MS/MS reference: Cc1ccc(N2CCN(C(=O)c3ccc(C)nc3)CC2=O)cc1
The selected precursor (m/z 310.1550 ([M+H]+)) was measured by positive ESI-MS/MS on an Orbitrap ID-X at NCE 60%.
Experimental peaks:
* 65.0384;16
* 91.0541;3 (C7H7+)
* 92.0493;46 (C6H6N+)
* 93.0572;2 (C6H7N+)
* 94.0650;6 (C6H8N+)
* 110.0599;88
* 118.0651;6 (C8H8N+)
* 119.0729;14 (C8H9N+)
* 120.0443;100 (C7H6NO+)
* 122.0600;8 (C7H8NO+)
* 131.0729;9 (C9H9N+)
* 132.0807;3 (C9H10N+)
* 134.0964;8 (C9H12N+)
* 146.0965;7 (C10H12N+)
* 253.1341;2 (C16H17N2O+)
